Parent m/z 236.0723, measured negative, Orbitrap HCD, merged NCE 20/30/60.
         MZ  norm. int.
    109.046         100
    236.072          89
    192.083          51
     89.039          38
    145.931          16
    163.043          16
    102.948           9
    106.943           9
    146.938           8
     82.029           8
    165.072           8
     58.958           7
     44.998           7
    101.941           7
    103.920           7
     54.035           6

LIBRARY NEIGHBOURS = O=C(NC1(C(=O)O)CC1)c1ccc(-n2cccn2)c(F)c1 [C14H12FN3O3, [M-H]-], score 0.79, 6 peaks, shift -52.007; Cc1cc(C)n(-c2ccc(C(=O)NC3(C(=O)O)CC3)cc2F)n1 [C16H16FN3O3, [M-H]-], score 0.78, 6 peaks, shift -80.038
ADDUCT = [M-H]-
CANDIDATE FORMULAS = C8H11N7S (-0.4 ppm), C10H14F3NS (-1.4 ppm), C6H13FN5O2P (+2.1 ppm), C12H12FNO3 (-2.3 ppm), C7H12F5NO2 (+3.2 ppm); 8 CHNOPSFCl formulas within 5 ppm
FORMULA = C12H12FNO3
PRECURSOR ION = C12H11FNO3-
FRAGMENTS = 192.083 C11H11FNO-; 163.043 C9H6FNO-; 109.046 C7H6F-; 89.039 C7H5-; 82.029 C4H4NO-; 54.035 C3H4N-; 44.998 CHO2-
SMILES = Cc1cc(F)cc(C(=O)NC2(C(=O)O)CC2)c1
